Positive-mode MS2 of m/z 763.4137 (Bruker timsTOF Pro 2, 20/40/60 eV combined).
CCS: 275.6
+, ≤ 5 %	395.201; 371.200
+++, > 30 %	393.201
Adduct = [2M+Na]+
Formula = C19H26N6O2
